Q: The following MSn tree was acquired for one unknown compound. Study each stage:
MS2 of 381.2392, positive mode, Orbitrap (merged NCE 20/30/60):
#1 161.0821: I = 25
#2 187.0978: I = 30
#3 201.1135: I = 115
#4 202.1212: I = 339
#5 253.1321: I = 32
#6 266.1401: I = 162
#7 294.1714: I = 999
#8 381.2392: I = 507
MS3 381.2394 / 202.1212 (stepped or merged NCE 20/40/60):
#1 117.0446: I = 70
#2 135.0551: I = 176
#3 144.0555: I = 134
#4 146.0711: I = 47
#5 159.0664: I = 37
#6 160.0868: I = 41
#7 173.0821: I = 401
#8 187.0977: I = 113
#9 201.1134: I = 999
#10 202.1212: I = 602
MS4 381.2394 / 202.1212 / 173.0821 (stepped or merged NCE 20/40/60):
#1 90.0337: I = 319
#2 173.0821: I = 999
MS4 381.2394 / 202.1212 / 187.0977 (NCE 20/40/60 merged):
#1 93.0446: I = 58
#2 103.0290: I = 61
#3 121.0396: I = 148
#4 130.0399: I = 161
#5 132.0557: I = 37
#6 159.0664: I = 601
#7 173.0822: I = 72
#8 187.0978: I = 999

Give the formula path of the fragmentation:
C21H29N6O+, minus C10H15N2O gives C11H14N4+, minus C2H5 gives C9H9N4+
C21H29N6O+, minus C10H15N2O gives C11H14N4+, minus CH3 gives C10H11N4+
- Adduct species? [M+H]+
- What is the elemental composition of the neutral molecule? C21H28N6O
- What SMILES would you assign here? Cc1c(C)n(Cc2ccncc2)c2ncnc(NCCCN3CCOCC3)c12
